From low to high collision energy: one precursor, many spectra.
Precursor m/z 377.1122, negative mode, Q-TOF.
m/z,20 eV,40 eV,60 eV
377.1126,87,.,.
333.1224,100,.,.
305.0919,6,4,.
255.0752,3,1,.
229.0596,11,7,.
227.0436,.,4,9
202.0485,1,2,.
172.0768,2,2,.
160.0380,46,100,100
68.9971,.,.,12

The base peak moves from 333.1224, C18H16F3N2O-, at the lowest energy to 160.0380, C7H5F3N-, at the highest.
Question: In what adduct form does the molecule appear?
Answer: [M-H]-
Question: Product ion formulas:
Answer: 333.1224 C18H16F3N2O-; 229.0596 C10H8F3N2O-; 160.0380 C7H5F3N-; 68.9971 C3HO2-
Question: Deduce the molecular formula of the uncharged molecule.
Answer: C19H17F3N2O3
Question: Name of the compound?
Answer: (5S)-1-[2-methyl-6-(trifluoromethyl)pyridine-3-carbonyl]-5-phenylpyrrolidine-2-carboxylic acid
Question: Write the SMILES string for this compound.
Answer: c1(C(=O)N2C(C(=O)O)CCC2c2ccccc2)ccc(C(F)(F)F)nc1C
